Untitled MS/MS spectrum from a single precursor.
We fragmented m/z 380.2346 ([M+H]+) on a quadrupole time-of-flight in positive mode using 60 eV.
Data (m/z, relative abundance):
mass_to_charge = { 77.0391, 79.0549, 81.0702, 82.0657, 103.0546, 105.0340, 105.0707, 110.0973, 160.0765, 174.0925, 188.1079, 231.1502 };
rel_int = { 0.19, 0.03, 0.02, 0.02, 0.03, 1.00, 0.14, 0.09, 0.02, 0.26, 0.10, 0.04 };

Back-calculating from [M+H]+, 380.2346 - 1.0073 yields a neutral mass of 379.2273 Da.
formula_candidates=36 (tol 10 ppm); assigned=C23H29N3O2; error=+3.6 ppm; rdbe=11
So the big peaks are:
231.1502 C14H19N2O+, loss of C9H11NO
188.1079 C12H14NO+, loss of C11H16N2O
174.0925 C11H12NO+, loss of C12H18N2O
110.0973 C7H12N+, loss of C16H18N2O2
105.0707 C8H9+, loss of C15H21N3O2
105.0340 C7H5O+, loss of C16H25N3O; benzoyl
77.0391 C6H5+, loss of C17H25N3O2; phenyl
Result: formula C23H29N3O2, SMILES CC(NC(=O)C(C)N1CCC(NC(=O)c2ccccc2)CC1)c1ccccc1
